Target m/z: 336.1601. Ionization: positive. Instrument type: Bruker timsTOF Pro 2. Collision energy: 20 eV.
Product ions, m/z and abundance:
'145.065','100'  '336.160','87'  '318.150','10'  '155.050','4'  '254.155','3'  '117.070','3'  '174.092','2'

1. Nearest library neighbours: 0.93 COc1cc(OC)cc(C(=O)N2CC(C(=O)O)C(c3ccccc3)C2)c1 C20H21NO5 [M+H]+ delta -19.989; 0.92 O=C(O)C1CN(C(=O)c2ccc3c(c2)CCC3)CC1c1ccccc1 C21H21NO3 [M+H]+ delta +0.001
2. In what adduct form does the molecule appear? [M+H]+
3. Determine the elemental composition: C21H21NO3
4. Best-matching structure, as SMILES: O=C(O)C1CN(C(=O)c2cccc3c2CCC3)CC1c1ccccc1
